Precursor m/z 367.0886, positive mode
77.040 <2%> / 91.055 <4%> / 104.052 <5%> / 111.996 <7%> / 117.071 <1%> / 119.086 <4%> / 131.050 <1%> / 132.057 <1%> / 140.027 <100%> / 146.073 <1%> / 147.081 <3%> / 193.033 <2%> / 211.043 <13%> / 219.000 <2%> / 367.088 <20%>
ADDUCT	[M+H]+
FORMULA	C17H19ClN2O3S
PRECURSOR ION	C17H20ClN2O3S+
FRAGMENTS	211.043 C10H11O3S+; 140.027 C7H7ClN+; 119.086 C9H11+; 111.996 C5H3ClN+; 91.055 C7H7+
GROUPS	sulfonamide; benzene ring; pyridine; aryl chloride
SMILES	CC(NS(=O)(=O)c1cccc2c1OC(C)(C)C2)c1ccc(Cl)cn1
INSTRUMENT	Bruker timsTOF Pro 2
COLLISION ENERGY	20/40/60 eV combined
CCS	181.0
